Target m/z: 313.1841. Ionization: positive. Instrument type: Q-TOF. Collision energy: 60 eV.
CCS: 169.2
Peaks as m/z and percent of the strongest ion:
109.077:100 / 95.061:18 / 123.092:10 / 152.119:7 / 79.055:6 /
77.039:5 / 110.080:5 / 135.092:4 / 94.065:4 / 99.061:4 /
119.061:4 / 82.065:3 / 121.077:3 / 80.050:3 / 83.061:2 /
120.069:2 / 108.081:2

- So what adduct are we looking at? [M+H]+
- Neutral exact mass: 312.1762
- Determine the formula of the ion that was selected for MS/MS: C15H23F2N4O+
- Interpreted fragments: 135.092 C8H11N2+, 99.061 C6H8F+, 95.061 C5H7N2+, 94.065 C6H8N+, 82.065 C5H8N+, 79.055 C6H7+, 77.039 C6H5+
- Composition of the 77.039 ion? C6H5+
- Loss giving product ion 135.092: C7H12F2N2O
- Assigned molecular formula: C15H22F2N4O
- What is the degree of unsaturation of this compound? 6
- Structural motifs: urea, pyrazole
- Deduced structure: Cn1ncc2c1CCCN(C(=O)NCC1CCCC1(F)F)C2
